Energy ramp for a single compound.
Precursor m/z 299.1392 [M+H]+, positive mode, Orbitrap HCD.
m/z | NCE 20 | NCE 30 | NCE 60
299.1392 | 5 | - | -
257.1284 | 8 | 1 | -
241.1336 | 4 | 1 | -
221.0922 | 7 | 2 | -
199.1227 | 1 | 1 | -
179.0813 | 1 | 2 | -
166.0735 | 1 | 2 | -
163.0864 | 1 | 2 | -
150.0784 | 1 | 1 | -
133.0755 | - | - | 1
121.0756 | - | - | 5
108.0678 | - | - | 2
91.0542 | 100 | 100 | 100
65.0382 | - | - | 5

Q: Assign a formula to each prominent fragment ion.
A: 91.0542 C7H7+
Q: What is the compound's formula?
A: C17H18N2O3
Q: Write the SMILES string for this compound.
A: CC(=O)Nc1ccc(NC(=O)COCc2ccccc2)cc1
